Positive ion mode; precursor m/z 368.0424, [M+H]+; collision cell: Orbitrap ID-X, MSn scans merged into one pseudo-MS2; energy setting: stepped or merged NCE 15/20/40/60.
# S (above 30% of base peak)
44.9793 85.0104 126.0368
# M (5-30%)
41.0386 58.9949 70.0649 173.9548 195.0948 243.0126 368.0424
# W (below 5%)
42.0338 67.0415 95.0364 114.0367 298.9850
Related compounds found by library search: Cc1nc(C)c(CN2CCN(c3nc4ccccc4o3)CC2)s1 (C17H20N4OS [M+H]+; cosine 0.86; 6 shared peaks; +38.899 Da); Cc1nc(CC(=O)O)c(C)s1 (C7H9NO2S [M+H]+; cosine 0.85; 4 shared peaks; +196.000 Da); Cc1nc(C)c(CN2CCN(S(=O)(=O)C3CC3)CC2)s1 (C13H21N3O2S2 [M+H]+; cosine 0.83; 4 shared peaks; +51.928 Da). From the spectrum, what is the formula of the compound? C15H18BrN3OS. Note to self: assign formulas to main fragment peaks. 243.0126 C9H12BrN2O+, 195.0948 C10H15N2S+, 173.9548 C5H5BrNO+, 126.0368 C6H8NS+, 70.0649 C4H8N+, 41.0386 C3H5+. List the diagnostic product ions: 70.0649 = pyrrolinium (proline/pyrrolidine immonium). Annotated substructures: tertiary amine; pyridine; pyrrolidine; thiazole; aryl bromide. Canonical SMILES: Cc1nc(C)c(CN2CCC(Oc3ccncc3Br)C2)s1. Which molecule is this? 3-bromo-4-({1-[(2,4-dimethyl-1,3-thiazol-5-yl)methyl]pyrrolidin-3-yl}oxy)pyridine.
